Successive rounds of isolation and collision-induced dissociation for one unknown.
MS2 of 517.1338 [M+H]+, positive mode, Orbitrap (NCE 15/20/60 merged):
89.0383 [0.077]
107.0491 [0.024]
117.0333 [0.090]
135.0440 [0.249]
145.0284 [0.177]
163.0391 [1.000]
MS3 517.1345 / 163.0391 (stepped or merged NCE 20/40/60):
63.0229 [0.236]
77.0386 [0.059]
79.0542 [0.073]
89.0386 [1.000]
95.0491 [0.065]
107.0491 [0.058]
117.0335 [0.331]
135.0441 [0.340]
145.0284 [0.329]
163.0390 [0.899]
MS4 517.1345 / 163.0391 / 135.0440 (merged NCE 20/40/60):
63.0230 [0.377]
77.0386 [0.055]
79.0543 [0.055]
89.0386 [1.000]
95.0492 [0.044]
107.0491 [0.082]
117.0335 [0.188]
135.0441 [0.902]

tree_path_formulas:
C25H25O12+, minus C16H18O9 gives C9H7O3+, minus CO gives C8H7O2+
Q: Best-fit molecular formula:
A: C25H24O12
Q: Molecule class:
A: Organooxygen compounds / Alcohols and polyols
Q: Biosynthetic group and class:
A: Shikimates and Phenylpropanoids; Phenylpropanoids (C6-C3); Cinnamic acids and derivatives
Q: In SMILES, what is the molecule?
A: O=C(C=Cc1ccc(O)c(O)c1)OC1CC(OC(=O)C=Cc2ccc(O)c(O)c2)(C(=O)O)CC(O)C1O
Q: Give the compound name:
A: Cynarin
